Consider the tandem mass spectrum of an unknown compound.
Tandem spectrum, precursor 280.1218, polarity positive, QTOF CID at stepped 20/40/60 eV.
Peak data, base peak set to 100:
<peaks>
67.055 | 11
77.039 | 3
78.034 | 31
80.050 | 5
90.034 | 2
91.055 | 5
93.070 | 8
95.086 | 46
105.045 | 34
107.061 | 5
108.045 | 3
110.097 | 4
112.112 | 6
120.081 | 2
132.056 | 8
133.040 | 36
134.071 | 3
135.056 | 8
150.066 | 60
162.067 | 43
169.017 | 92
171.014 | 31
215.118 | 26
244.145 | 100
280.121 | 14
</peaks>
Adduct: [M+H]+
Formula: C14H18ClN3O
Smiles: Cc1c(Cl)cncc1NC(=O)N1CC2CCCCC21
